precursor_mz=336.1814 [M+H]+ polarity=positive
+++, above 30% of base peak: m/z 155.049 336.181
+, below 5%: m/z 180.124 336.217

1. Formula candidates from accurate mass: C19H29NS2 (-0.1 ppm), C19H21N5O (-1.5 ppm), C16H22FN5O2 (-4.9 ppm); 12 CHNOPSFCl formulas within 5 ppm
2. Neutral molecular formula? C19H21N5O
3. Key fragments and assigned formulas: 155.049 C11H7O+
4. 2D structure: Cc1nnc(N2CCN(C(=O)c3cccc4ccccc34)CC2)n1C
5. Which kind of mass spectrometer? Orbitrap ID-X
6. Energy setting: NCE 20
